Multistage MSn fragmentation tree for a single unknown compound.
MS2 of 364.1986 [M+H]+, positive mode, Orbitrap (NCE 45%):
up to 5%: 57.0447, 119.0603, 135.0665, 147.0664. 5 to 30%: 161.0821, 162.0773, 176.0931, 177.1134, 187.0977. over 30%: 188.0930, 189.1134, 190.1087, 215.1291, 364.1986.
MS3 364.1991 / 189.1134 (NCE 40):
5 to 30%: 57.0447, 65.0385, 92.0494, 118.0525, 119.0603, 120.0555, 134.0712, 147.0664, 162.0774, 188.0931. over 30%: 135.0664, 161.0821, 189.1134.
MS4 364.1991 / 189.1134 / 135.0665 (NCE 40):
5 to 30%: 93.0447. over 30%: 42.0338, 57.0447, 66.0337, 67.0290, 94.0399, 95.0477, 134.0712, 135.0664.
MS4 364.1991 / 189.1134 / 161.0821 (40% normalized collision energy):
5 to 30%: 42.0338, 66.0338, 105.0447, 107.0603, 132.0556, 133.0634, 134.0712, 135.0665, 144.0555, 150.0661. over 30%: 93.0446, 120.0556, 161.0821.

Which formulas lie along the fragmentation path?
C18H22N9+, minus C8H9N5 gives C10H13N4+, minus C4H6 gives C6H7N4+
C18H22N9+, minus C8H9N5 gives C10H13N4+, minus C2H4 gives C8H9N4+
1. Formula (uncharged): C18H21N9
2. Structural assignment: Cc1cc2c(N3CCCN(c4ccc5nnc(C)n5n4)CC3)nccn2n1
